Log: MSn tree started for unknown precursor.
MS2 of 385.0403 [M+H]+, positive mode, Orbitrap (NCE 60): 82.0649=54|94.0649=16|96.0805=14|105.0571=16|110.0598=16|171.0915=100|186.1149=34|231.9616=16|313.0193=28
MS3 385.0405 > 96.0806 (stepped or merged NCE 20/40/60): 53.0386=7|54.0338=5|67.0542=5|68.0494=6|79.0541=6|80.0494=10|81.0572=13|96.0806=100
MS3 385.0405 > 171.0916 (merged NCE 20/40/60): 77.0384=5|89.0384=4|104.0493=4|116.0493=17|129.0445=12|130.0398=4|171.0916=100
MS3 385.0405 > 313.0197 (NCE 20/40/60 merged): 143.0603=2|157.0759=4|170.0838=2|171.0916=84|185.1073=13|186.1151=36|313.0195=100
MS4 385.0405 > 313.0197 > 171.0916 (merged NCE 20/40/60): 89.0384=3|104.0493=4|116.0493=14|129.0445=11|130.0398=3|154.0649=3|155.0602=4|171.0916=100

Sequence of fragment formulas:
C15H18IN2O2+ -(C9H8INO2)-> C6H10N+
C15H18IN2O2+ -(C4H7IO2)-> C11H11N2+
C15H18IN2O2+ -(C3H4O2)-> C12H14IN2+ -(CH3I)-> C11H11N2+
formula	C15H17IN2O2
smiles	O=C1C(N2CCOCC2)=CCCN1c1ccc(I)cc1
